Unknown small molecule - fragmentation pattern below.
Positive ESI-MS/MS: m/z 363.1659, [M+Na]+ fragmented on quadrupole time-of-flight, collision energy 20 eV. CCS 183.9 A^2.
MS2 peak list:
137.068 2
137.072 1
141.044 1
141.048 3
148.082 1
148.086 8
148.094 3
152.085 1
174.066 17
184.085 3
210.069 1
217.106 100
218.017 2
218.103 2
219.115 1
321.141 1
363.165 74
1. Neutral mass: 340.1760
2. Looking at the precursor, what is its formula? C16H20N8NaO+
3. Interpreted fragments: 217.106 C9H14N4NaO+
4. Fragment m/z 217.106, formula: C9H14N4NaO+
5. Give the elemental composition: C16H20N8O
6. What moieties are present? urea; benzene ring; pyrazole
7. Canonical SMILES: CC(NC(=O)NCCCn1cccn1)c1nnnn1-c1ccccc1
